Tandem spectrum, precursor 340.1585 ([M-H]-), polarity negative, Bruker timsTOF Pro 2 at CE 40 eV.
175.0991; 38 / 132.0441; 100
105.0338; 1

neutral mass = 341.1652
formula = C18H20FN5O
smiles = N(C(=O)NCCc1ccccc1F)c1cnc2c(cnn2C(C)C)c1
